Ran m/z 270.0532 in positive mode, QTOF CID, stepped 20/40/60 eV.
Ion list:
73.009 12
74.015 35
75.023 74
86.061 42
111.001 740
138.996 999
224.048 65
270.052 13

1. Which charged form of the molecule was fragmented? [M+H]+
2. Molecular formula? C12H12ClNO4
3. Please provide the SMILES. c1(C(=O)N2CCOCC2C(=O)O)cccc(Cl)c1
